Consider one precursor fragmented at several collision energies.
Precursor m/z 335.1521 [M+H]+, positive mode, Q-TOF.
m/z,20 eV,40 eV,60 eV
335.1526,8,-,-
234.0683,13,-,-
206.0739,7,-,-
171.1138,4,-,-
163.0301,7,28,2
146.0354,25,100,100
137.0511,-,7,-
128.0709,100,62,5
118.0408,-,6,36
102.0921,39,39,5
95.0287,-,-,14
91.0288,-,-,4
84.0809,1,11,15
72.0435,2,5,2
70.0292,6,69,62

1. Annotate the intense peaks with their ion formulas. 234.0683 C11H9FN3O2+; 163.0301 C8H4FN2O+; 128.0709 C6H10NO2+; 102.0921 C5H12NO+; 95.0287 C6H4F+; 84.0809 C5H10N+; 70.0292 C3H4NO+
2. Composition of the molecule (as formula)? C16H19FN4O3
3. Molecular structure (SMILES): CC1CN(C(=O)NC(C)c2nc(-c3cccc(F)c3)no2)CCO1
